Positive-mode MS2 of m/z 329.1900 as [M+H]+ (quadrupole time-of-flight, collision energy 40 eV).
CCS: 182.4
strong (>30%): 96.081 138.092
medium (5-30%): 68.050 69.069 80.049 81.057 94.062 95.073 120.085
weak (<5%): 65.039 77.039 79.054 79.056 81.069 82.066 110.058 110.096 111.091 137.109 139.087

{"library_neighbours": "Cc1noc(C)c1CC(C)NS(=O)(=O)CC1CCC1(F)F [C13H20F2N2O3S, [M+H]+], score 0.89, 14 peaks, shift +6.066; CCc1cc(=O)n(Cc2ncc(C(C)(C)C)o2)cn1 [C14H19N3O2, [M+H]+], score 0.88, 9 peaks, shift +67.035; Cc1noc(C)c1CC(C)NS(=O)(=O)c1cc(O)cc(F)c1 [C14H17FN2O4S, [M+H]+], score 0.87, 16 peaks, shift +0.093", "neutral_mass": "328.1821", "formula": "C16H28N2O3S", "rdbe": "4", "smiles": "Cc1noc(C)c1CC(C)NS(=O)(=O)CCC1CCCCC1"}
